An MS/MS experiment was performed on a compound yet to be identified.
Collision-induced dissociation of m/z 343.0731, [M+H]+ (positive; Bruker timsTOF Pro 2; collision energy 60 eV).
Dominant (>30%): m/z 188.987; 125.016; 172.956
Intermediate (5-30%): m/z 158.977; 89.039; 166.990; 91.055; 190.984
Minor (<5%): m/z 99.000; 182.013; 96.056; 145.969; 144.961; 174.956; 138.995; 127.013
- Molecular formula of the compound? C14H16Cl2N4O2
- Name: methyl 2-(3,4-dichlorophenyl)-2-{methyl[(1-methyl-1H-1,2,4-triazol-5-yl)methyl]amino}acetate
- Canonical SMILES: C(c1ncnn1C)N(C)C(C(=O)OC)c1ccc(Cl)c(Cl)c1
